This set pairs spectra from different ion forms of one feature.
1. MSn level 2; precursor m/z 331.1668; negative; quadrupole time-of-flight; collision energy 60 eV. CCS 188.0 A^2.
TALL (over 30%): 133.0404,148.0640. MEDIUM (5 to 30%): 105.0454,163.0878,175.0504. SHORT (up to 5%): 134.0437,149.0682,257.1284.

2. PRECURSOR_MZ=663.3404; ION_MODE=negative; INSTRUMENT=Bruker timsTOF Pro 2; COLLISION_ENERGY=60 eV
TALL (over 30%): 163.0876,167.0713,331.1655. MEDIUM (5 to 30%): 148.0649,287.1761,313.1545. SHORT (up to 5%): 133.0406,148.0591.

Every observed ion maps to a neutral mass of 332.1741 from 331.1668 as [M-H]-, 332.1738 from 663.3404 as [2M-H]-.
formula: C18H24N2O4
fragments: from the [M-H]- precursor, 257.1284 C15H17N2O2-; 175.0504 C9H7N2O2-; 163.0878 C9H11N2O-; 148.0640 C8H8N2O-
smiles: c1(NC(=O)CC2(C(=O)O)CCCCC2)ccc(N(C)C(C)=O)cc1
name: 1-({[4-(N-methylacetamido)phenyl]carbamoyl}methyl)cyclohexane-1-carboxylic acid
